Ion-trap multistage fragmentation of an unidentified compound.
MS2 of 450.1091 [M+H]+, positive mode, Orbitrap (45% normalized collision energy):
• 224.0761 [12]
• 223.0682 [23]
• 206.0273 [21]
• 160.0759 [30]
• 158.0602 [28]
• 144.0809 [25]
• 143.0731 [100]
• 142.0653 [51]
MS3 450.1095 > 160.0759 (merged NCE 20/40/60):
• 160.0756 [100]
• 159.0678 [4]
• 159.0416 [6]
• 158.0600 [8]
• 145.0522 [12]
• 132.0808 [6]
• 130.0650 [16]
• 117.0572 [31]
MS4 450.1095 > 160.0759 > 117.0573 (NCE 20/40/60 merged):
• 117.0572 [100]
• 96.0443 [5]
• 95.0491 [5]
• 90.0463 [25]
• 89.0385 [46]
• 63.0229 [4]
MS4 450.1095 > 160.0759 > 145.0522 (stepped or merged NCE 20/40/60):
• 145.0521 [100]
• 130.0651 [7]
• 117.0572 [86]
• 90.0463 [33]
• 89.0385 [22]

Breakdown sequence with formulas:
C21H19F3N3O3S+ -(C11H9F3N2O2S)-> C10H10NO+ -(C2H3O)-> C8H7N+
C21H19F3N3O3S+ -(C11H9F3N2O2S)-> C10H10NO+ -(CH3)-> C9H7NO+
Which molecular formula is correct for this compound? C21H18F3N3O3S. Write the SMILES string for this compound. Cc1ccc2ncccc2c1S(=O)(=O)N1CCNC(=O)C1c1ccc(C(F)(F)F)cc1.
